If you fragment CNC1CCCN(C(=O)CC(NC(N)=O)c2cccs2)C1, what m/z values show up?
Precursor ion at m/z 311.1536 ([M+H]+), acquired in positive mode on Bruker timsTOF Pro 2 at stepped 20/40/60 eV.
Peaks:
84.082 ... 18 C5H10N+; 109.012 ... 28 C6H5S+; 113.108 ... 9 C6H13N2+; 115.124 ... 9 C6H15N2+; 137.007 ... 74 C7H5OS+; 141.103 ... 12 C7H13N2O+; 220.080 ... 22 C12H14NOS+; 251.122 ... 100 C13H19N2OS+; 311.155 ... 18 C14H23N4O2S+
Ion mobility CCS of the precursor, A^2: 170.7
